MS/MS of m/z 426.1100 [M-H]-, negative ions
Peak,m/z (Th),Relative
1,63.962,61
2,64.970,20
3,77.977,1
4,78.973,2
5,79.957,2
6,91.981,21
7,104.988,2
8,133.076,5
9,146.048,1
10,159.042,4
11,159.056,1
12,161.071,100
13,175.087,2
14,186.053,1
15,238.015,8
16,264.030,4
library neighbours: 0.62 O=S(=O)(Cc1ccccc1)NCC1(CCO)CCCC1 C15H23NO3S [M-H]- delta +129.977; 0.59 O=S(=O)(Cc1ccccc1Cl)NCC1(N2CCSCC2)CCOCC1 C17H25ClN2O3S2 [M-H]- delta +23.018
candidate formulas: C19H20F3N3O3S (-1.1 ppm), C12H17F4N9O2S (+2.5 ppm), C19H18ClF4N5 (-3.3 ppm), C11H22ClN9O5S (+4.6 ppm); 113 CHNOPSFCl formulas within 5 ppm
formula: C19H20F3N3O3S
smiles: Cc1nn(CCNS(=O)(=O)Cc2ccc(C(F)(F)F)cc2)c(C)c1-c1ccco1
instrument: Orbitrap ID-X
collision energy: NCE 45
